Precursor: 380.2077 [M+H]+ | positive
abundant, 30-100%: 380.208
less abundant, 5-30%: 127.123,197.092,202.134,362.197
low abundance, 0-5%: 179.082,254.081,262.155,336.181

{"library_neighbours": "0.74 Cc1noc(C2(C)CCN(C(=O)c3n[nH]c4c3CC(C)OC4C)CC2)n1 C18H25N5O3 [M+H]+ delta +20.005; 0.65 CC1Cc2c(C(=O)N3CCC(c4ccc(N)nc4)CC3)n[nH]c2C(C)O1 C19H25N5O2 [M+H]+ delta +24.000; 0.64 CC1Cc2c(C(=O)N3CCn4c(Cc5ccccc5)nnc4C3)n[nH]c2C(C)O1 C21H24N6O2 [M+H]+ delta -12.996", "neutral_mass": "379.2008", "candidate_formulas": "C21H33NOS2 (+0.2 ppm), C13H26F5N5O2 (-0.6 ppm), C21H25N5O2 (-1.1 ppm), C15H30ClF4N3O (-2.5 ppm), C20H29NO6 (+2.5 ppm); 22 CHNOPSFCl formulas within 5 ppm", "formula": "C21H25N5O2", "neutral_losses": "H2O (water) to 362.197", "rdbe": "12", "smiles": "CC1Cc2c(C(=O)N3CCC(c4c[nH]c5ncccc45)CC3)n[nH]c2C(C)O1", "instrument": "Orbitrap ID-X", "collision_energy": "NCE 20"}
